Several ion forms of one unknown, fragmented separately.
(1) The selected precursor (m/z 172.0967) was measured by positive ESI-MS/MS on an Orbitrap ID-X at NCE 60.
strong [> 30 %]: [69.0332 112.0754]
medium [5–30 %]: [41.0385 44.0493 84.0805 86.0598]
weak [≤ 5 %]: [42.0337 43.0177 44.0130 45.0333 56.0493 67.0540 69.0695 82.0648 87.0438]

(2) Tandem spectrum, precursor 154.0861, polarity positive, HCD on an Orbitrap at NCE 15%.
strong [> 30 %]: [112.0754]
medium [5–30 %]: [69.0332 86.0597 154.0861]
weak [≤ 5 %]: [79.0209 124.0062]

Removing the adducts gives 171.0894 from 172.0967 as [M+H]+, 171.0894 from 154.0861 as [M+H-H2O]+.
FORMULA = C8H13NO3
FRAGMENTS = from the [M+H]+ precursor, 112.0754 C6H10NO+; 86.0598 C4H8NO+; 84.0805 C5H10N+; 69.0332 C4H5O+; 41.0385 C3H5+
SMILES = CC(CC(=O)O)N1CCCC1=O
NAME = 3-(2-oxopyrrolidin-1-yl)butanoic acid
